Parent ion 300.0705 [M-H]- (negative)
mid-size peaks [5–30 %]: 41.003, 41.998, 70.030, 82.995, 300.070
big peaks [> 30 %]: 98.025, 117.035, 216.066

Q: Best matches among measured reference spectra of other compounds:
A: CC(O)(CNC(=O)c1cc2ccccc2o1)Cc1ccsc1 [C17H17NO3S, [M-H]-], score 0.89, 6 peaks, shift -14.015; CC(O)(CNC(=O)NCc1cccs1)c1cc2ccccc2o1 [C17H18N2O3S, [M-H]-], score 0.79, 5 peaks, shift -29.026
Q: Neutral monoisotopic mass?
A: 301.0773
Q: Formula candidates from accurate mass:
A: C10H14F3NO6 (+1.5 ppm), C10H21Cl2N3OS (-1.5 ppm), C16H15NO3S (+1.7 ppm); 19 CHNOPSFCl formulas within 5 ppm
Q: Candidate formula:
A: C16H15NO3S
Q: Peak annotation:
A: 216.066 C12H10NO3-, 117.035 C8H5O-, 98.025 C4H4NO2-
Q: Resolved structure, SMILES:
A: CC(O)(CNC(=O)c1cc2ccccc2o1)c1cccs1
Q: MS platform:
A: Orbitrap ID-X, MSn scans merged into one pseudo-MS2
Q: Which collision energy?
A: NCE 15/20/40/60 merged
